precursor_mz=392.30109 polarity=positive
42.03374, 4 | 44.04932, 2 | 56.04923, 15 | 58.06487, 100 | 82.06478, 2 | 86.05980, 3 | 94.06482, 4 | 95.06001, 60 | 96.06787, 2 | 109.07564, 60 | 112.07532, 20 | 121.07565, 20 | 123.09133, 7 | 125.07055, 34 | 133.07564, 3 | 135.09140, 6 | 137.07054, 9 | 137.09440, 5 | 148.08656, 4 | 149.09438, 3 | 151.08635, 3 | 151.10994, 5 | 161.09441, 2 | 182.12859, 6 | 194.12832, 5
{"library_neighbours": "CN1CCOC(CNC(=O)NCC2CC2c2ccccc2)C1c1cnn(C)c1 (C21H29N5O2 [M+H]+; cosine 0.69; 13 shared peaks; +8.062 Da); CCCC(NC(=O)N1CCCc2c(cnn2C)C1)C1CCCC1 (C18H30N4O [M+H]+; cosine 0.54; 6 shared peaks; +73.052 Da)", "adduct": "[M+H]+", "neutral_mass": "391.2947", "candidate_formulas": "C16H38ClN9 (-0.1 ppm), C21H45NOS2 (-1.1 ppm), C21H37N5O2 (-2.3 ppm), C19H36F3N5 (+3.9 ppm), C21H42FNO2S (+4.6 ppm); 6 CHNOPSFCl formulas within 5 ppm", "formula": "C21H37N5O2", "fragments": "125.07055 C6H9N2O+; 112.07532 C6H10NO+; 109.07564 C6H9N2+; 95.06001 C5H7N2+; 58.06487 C3H8N+", "smiles": "CCC1(CC)CCC(NC(=O)NCC2OCCN(C)C2c2cnn(C)c2)CC1", "instrument": "Orbitrap ID-X", "collision_energy": "60% (normalized)"}
